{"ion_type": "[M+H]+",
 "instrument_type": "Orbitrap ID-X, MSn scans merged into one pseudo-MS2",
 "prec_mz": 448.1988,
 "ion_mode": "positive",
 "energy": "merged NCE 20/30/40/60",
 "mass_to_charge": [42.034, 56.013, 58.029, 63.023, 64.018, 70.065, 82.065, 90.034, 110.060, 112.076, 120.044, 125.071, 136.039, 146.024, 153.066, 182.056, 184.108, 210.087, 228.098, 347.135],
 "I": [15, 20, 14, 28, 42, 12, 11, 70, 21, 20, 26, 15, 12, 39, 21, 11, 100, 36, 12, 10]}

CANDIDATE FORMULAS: C24H25N5O4 (+1.9 ppm), C20H31ClFN3O5 (-4.7 ppm), C25H26FN5S (+5.0 ppm); 77 CHNOPSFCl formulas within 5 ppm
FORMULA: C24H25N5O4
PRECURSOR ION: C24H26N5O4+
FRAGMENTS: 210.087 C9H12N3O3+, 184.108 C8H14N3O2+, 146.024 C8H4NO2+, 90.034 C6H4N+, 64.018 C4H2N+
SMILES: CN1C(=O)NC2(CCN(C(=O)Nc3cccc(C(=O)N4CCc5ccccc54)c3)CC2)C1=O
